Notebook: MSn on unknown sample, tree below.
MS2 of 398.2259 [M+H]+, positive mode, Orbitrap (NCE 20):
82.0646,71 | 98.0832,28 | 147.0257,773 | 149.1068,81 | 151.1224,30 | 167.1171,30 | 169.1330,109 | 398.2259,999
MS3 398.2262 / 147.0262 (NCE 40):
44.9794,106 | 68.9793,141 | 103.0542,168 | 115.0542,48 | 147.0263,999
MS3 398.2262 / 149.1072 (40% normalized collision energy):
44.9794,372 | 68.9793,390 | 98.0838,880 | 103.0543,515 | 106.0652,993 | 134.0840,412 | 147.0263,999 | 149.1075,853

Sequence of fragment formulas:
C23H32N3OS+, minus C14H25N3O gives C9H7S+
C23H32N3OS+, minus C14H19NOS gives C9H13N2+
Which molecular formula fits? C23H31N3OS
Structure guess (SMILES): CN1CCN(CC#CCOC2CCN(Cc3csc4ccccc34)CC2)CC1
